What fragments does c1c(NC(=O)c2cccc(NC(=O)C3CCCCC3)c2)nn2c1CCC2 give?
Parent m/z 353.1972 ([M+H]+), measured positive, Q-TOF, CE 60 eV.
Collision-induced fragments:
[83.0857 100] "C6H11+",
[92.0501 61] "C6H6N+",
[111.0812 10] "C7H11O+",
[120.0450 18] "C7H6NO+",
[134.0722 12] "C7H8N3+",
[197.0922 27],
[224.1059 21],
[225.1134 75] "C13H13N4+",
[226.0978 25] "C13H12N3O+",
[230.1177 18] "C14H16NO2+",
[335.1867 52] "C20H23N4O+"
